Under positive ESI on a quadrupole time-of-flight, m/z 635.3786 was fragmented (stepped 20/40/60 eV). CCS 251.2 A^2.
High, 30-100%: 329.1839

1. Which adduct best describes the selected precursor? [2M+Na]+
2. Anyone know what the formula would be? C17H26N2O3
3. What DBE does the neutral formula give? 6
